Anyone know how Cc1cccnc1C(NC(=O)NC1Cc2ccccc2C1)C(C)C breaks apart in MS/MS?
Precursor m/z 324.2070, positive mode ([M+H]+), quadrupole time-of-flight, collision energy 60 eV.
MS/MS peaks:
79.0544|9 = C6H7+, 91.0544|6 = C7H7+, 92.0497|11 = C6H6N+, 106.0655|55 = C7H8N+, 107.0733|66 = C7H9N+, 115.0547|8 = C9H7+, 118.0656|57 = C8H8N+, 120.0813|10 = C8H10N+, 132.0814|29 = C9H10N+, 133.0888|19 = C9H11N+, 148.1128|100 = C10H14N+
